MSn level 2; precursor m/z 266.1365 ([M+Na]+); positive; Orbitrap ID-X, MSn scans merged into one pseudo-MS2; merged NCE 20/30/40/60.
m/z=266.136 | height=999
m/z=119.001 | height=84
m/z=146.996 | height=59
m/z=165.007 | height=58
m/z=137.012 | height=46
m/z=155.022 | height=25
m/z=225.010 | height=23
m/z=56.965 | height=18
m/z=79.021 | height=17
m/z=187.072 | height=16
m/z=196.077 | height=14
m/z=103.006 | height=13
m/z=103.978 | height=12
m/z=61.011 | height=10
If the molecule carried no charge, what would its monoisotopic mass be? 243.1471. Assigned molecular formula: C12H21NO4. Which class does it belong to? Fatty Acyls / Fatty acids and conjugates. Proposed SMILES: CC(=O)NC(C)C(=O)CCCCC(C)C(=O)O.
